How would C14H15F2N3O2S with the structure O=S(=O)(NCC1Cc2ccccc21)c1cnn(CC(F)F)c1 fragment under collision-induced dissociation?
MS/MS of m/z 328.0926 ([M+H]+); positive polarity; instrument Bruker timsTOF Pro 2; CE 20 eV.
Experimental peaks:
abundant at m/z 117.071; 195.004.
less abundant at m/z 91.055; 132.081; 133.089; 212.031; 224.030; 328.093.
